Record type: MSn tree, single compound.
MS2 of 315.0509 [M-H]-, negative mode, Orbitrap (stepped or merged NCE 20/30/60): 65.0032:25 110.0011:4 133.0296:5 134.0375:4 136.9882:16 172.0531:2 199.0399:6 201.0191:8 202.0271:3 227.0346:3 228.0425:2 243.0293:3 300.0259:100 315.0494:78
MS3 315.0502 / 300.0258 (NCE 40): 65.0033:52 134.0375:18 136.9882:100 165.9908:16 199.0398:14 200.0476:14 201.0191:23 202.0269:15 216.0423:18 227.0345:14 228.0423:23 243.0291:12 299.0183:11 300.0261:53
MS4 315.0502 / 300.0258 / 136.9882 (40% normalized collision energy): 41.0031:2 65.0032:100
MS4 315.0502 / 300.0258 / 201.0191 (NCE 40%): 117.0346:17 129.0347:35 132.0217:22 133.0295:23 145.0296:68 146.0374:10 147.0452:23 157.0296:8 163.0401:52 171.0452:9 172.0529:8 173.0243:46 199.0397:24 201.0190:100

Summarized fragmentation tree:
C16H11O7-, minus CH3 gives C15H8O7-
{"formula": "C16H12O7", "class": "Phenylpropanoids and polyketides > Flavonoids > O-methylated flavonoids", "np_class": "Shikimates and Phenylpropanoids > Flavonoids > Flavones", "smiles": "COc1c(O)cc2oc(-c3ccc(O)c(O)c3)cc(=O)c2c1O", "name": "6-Methoxyluteolin"}
